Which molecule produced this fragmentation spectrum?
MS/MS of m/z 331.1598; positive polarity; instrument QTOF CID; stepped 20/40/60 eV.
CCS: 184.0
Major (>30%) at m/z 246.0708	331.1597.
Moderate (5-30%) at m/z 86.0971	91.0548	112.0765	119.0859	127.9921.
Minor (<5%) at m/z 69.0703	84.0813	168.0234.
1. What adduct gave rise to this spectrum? [M+H]+
2. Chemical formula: C17H22N4OS
3. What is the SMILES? CC1CCCN1C(=O)Nc1nnc(C(C)(C)c2ccccc2)s1
